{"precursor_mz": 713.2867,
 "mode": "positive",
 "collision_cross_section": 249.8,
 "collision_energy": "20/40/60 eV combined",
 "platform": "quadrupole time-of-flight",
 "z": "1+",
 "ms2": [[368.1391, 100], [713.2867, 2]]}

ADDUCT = [2M+Na]+
FORMULA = C18H20FN3O3
SMILES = O=C(O)CCC1CCCCN1C(=O)c1ccn(-c2cccc(F)c2)n1
NAME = 3-{1-[1-(3-fluorophenyl)-1H-pyrazole-3-carbonyl]piperidin-2-yl}propanoic acid
